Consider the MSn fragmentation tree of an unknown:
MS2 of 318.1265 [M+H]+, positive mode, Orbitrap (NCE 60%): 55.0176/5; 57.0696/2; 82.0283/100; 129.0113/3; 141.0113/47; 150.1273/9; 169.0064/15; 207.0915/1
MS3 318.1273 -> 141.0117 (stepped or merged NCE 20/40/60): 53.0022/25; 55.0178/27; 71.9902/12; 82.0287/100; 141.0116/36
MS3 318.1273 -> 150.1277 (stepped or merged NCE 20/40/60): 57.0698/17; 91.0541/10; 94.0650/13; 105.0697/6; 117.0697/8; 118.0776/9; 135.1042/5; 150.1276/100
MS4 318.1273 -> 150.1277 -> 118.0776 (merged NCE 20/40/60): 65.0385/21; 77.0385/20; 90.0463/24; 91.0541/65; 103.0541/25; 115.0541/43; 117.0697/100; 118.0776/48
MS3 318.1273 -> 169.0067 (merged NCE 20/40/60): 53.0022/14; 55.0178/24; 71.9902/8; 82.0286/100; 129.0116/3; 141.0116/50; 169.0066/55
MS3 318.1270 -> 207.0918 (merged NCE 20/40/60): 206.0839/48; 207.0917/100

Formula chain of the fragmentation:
C16H20N3O2S+ -(C11H15NO)-> C5H5N2OS+
C16H20N3O2S+ -(C6H4N2O2S)-> C10H16N+ -(CH6N)-> C9H10+
C16H20N3O2S+ -(C10H15N)-> C6H5N2O2S+
Formula: C16H19N3O2S
Smiles: CC(C)(C)c1ccc(NC(=O)CSc2nccc(=O)[nH]2)cc1
Name: N-(4-tert-butylphenyl)-2-[(6-oxo-1,6-dihydro-2-pyrimidinyl)sulfanyl]acetamide
